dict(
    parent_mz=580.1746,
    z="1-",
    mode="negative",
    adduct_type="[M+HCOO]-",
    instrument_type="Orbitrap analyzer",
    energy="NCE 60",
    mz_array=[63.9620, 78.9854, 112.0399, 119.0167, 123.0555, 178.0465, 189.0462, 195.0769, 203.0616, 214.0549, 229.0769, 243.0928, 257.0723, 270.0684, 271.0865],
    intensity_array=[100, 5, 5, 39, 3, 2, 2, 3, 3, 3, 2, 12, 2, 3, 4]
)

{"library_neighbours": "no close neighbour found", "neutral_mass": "535.1764", "candidate_formulas": "C23H29F4N3O5S (0.0 ppm), C22H32Cl2FN5O5 (-0.1 ppm), C28H26F5NO4 (-3.4 ppm), C19H29ClF2N9O3P (-4.4 ppm); 221 CHNOPSFCl formulas within 5 ppm", "formula": "C23H29F4N3O5S", "fragments": "271.0865 C13H11F4N2-; 119.0167 C4H7O2S-; 112.0399 C5H6NO2-; 78.9854 CH3O2S-; 63.9620 O2S-", "groups": "amide, sulfone, ketone, secondary amine, benzene ring, trifluoromethyl, aryl fluoride", "smiles": "C(C(NC(c1ccc(F)cc1)C(F)(F)F)C(=O)NC(CC)C(=O)C(=O)NC1CC1)S(=O)(=O)CC1CC1"}
